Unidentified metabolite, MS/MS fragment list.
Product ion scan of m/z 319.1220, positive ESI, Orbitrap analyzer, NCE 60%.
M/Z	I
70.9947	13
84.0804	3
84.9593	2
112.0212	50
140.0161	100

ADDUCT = [M+H]+
FORMULA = C15H18N4O2S
SMILES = Cc1nc(C)c(C(=O)N2CCCC(Oc3cccnn3)C2)s1
